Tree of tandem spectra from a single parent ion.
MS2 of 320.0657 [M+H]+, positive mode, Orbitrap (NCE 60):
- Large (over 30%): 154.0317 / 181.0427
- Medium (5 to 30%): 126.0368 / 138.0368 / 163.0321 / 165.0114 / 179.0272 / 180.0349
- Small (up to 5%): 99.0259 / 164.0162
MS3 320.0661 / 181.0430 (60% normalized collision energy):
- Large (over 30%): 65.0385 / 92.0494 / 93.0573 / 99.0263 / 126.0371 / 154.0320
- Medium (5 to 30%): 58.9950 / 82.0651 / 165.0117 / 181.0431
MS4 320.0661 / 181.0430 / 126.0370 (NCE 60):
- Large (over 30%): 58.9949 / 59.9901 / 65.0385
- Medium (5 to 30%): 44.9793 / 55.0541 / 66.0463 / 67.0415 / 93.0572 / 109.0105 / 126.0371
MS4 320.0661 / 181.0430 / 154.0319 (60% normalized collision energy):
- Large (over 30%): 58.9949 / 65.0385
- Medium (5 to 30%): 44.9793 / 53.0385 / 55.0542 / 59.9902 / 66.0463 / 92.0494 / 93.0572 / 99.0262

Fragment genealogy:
C15H12F2N3OS+, minus C7H3F2N gives C8H9N2OS+, minus C2HNO gives C6H8NS+
C15H12F2N3OS+, minus C7H3F2N gives C8H9N2OS+, minus CHN gives C7H8NOS+
{"formula": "C15H11F2N3OS", "smiles": "Cc1sc2ncn(N=Cc3c(F)cccc3F)c(=O)c2c1C"}
